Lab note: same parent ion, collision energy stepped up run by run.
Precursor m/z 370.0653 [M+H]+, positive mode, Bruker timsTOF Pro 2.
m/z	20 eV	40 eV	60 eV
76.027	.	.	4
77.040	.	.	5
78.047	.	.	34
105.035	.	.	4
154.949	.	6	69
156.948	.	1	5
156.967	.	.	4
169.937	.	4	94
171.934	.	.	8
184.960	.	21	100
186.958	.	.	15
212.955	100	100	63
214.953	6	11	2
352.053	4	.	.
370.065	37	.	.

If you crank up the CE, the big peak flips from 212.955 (C8H6BrO2+) to 184.960 (C7H6BrO+).
FRAGMENTS: 212.955 C8H6BrO2+; 184.960 C7H6BrO+; 169.937 C6H3BrO+; 154.949 C6H4Br+; 78.047 C6H6+
FORMULA: C16H20BrNO4
SMILES: COc1ccc(Br)c(C(=O)N2CCCC(CCC(=O)O)C2)c1
